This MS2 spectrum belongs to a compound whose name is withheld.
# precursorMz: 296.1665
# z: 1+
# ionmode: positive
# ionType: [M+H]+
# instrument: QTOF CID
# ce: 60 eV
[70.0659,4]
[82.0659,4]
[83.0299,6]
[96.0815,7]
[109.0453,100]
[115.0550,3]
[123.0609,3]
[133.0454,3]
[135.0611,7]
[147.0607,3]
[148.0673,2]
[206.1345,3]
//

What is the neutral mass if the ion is [M+H]+? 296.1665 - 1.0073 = 295.1592 Da.
Note: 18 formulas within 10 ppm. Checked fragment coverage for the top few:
C16H22FNO3 +2.9 ppm, 96%
C14H19F2N5 -5.5 ppm, 96%
C10H23FN5O2P +6.4 ppm, 16%
C9H19F2N7O2 +8.1 ppm, 16%
C11H20F3N5O -9.4 ppm, 14%
Coverage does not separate C16H22FNO3 from C14H19F2N5; the formula is C16H22FNO3 (+2.9 ppm, RDBE 6).
Explaining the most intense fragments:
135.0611 C9H8F+, loss of C7H15NO3
109.0453 C7H6F+, loss of C9H17NO3; fluorobenzyl
96.0815 C6H10N+, loss of C10H13FO3
82.0659 C5H8N+, loss of C11H15FO3
70.0659 C4H8N+, loss of C12H15FO3
The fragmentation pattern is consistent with CC(O)(CN1CCC(Cc2ccc(F)cc2)CC1)C(=O)O, formula C16H22FNO3.
